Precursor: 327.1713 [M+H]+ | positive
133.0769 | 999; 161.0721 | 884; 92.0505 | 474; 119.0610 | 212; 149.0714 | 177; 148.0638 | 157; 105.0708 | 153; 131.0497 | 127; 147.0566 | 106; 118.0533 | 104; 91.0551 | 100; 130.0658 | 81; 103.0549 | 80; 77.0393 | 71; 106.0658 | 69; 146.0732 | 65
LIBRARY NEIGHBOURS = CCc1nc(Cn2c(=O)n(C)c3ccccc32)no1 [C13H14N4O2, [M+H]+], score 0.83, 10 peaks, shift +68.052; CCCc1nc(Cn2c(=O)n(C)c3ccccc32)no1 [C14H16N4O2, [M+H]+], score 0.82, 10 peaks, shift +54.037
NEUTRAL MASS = 326.1630
FORMULA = C19H22N2O3
DIAGNOSTIC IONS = 77.0393 = phenyl
GROUPS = alcohol; benzene ring; imidazole
SMILES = Cc1ccc(OCC(O)Cn2c(=O)n(C)c3ccccc32)c(C)c1
NAME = 1-[3-(2,4-dimethylphenoxy)-2-hydroxypropyl]-3-methyl-2,3-dihydro-1H-1,3-benzodiazol-2-one
INSTRUMENT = Bruker timsTOF Pro 2
COLLISION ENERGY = 60 eV
CCS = 178.6
